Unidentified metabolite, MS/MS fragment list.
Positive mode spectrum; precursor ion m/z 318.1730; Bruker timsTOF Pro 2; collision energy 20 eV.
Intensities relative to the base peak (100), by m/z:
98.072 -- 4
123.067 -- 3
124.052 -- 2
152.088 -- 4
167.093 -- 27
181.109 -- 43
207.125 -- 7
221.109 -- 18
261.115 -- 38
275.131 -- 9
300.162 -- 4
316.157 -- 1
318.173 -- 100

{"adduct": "[M+H]+", "neutral_mass": "317.1652", "precursor_ion": "C16H21FN5O+", "formula": "C16H20FN5O", "smiles": "Cc1nc(C(=O)N2CCN(c3cccc(F)c3)CC2C)n(C)n1"}
